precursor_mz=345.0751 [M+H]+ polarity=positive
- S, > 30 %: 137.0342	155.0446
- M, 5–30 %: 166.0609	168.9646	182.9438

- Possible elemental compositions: C16H13ClN4O3 (+0.6 ppm), C21H12O5 (-1.9 ppm), C11H13ClF4N4O2 (+4.4 ppm); 58 CHNOPSFCl formulas within 5 ppm
- Provide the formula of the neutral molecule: C16H13ClN4O3
- Any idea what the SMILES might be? Cn1nc(C(=O)NCc2cc(-c3ccc(Cl)cc3)on2)ccc1=O
- Instrument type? Orbitrap ID-X
- Collision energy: 30% (normalized)
